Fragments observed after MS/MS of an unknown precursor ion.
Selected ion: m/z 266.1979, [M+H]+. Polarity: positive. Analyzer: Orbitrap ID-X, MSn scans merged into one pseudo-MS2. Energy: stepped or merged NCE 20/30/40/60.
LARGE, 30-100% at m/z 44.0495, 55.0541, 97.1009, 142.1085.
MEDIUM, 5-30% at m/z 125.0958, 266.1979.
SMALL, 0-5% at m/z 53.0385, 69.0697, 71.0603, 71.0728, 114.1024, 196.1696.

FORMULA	C13H23N5O
SMILES	CC(CN(C)C(=O)C1CCCC1(C)C)c1nn[nH]n1
